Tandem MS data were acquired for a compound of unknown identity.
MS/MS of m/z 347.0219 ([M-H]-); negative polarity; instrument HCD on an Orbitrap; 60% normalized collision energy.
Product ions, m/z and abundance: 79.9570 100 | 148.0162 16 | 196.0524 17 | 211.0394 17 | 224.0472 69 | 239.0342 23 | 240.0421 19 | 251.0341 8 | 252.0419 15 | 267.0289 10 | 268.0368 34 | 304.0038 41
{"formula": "C16H12O7S", "rdbe": "11", "smiles": "COc1ccc(-c2coc3cc(O)ccc3c2=O)cc1S(=O)(=O)O"}
